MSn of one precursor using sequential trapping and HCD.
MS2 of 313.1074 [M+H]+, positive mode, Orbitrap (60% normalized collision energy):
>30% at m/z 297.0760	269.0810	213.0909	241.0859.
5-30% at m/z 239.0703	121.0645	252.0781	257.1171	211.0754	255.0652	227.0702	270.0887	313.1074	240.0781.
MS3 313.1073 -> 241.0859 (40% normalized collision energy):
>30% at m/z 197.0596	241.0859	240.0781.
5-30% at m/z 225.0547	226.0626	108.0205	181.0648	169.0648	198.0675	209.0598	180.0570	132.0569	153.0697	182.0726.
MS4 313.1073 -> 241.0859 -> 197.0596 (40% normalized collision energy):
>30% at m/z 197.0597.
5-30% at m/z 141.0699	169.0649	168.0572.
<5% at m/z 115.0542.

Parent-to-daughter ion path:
C18H17O5+ -(C3H4O2)-> C15H13O3+ -(C2H4O)-> C13H9O2+
FORMULA	C18H16O5
NP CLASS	Shikimates and Phenylpropanoids > Isoflavonoids
SMILES	COc1ccc(-c2coc3cc(OC)c(OC)cc3c2=O)cc1
NAME	4',6,7-Trimethoxyisoflavone
